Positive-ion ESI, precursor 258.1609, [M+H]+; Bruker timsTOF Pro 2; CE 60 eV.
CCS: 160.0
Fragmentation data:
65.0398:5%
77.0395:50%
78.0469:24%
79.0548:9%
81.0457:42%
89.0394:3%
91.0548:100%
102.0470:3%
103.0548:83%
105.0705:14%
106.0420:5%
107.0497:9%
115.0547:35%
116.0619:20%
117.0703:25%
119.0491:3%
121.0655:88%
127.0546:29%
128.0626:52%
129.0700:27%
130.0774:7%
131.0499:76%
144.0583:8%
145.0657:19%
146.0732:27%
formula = C15H19N3O
name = 3-{[2-(4-methoxyphenyl)pyrrolidin-1-yl]methyl}-1H-pyrazole
smiles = C(c1cc[nH]n1)N1CCCC1c1ccc(OC)cc1
